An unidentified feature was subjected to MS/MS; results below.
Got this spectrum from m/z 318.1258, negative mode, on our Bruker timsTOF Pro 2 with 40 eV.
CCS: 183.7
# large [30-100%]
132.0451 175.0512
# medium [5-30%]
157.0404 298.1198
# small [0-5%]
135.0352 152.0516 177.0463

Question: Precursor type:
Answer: [M-H]-
Question: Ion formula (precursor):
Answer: C16H17FN3O3-
Question: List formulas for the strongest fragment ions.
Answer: 298.1198 C16H16N3O3-; 175.0512 C9H7N2O2-; 157.0404 C9H5N2O-; 152.0516 C8H7FNO-; 132.0451 C8H6NO-
Question: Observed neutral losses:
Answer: FH (hydrogen fluoride) to 298.1198
Question: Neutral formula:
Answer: C16H18FN3O3
Question: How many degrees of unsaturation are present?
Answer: 9
Question: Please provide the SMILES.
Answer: CC(=O)Nc1ccc(C(=O)NC2CC(=O)N(C3CC3)C2)cc1F
